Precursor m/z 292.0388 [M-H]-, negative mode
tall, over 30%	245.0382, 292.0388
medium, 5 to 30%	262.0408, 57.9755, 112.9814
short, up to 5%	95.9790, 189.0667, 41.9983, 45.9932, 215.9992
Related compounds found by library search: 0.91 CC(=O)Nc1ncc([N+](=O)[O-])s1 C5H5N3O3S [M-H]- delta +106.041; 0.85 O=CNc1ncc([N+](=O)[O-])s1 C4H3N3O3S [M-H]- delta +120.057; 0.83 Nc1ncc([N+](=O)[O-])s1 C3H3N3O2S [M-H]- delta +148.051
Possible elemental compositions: C7H12ClN7O2S (-0.3 ppm), C13H12FN3S2 (+1.4 ppm), C12H11N3O4S (-3.2 ppm); 26 CHNOPSFCl formulas within 5 ppm
Which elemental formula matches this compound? C12H11N3O4S
Equivalents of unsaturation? 9
Candidate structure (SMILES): CCOc1ccc(C(=O)Nc2ncc([N+](=O)[O-])s2)cc1
Instrument: Orbitrap ID-X
CE: 20% (normalized)
